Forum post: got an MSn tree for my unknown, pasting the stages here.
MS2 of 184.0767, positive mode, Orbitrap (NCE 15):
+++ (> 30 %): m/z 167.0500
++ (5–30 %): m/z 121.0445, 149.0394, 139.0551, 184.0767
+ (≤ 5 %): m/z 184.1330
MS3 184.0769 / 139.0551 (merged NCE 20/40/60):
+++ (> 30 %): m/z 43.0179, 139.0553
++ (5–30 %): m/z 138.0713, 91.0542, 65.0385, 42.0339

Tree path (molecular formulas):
C9H11FNO2+, minus CH3NO gives C8H8FO+
What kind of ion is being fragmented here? [M+H]+
Which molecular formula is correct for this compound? C9H10FNO2
Give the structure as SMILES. CC(N)(C(=O)O)c1ccccc1F
